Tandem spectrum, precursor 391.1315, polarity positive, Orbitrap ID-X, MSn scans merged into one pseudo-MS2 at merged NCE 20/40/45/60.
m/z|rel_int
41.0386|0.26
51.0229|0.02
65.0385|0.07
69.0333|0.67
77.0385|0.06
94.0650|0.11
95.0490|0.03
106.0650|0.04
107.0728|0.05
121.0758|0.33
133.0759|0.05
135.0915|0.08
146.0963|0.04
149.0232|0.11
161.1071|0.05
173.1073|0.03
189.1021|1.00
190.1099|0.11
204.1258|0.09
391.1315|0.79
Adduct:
[M+H]+
Chemical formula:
C19H22N2O5S
Assign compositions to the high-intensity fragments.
189.1021 C11H13N2O+, 121.0758 C7H9N2+, 69.0333 C4H5O+
Characteristic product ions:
77.0385 = phenyl
Does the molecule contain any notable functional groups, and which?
lactam; methoxy; aniline nitrogen; sulfonamide; benzene ring
Proposed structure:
O=S(=O)(Nc1ccc(N2CCCC2=O)c(C)c1)c1ccc(OC)c(OC)c1
